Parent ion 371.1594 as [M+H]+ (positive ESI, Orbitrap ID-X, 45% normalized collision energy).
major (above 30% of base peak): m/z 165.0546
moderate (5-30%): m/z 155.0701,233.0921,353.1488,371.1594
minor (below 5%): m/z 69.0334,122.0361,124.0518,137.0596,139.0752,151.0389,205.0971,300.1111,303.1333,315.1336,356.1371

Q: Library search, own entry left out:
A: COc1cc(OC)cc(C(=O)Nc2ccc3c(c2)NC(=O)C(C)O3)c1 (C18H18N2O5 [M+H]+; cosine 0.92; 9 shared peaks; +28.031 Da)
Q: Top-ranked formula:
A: C20H22N2O5
Q: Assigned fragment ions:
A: 353.1488 C20H21N2O4+, 233.0921 C12H13N2O3+, 165.0546 C9H9O3+
Q: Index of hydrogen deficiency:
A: 11
Q: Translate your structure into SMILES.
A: COc1cc(OC)cc(C(=O)Nc2ccc(N3CCCC3=O)c(OC)c2)c1
